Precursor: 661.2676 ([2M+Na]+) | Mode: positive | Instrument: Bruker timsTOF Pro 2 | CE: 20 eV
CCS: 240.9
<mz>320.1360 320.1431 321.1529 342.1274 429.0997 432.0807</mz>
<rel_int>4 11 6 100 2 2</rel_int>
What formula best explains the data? C18H19F2NO2
Major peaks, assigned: 342.1274 C18H19F2NNaO2+
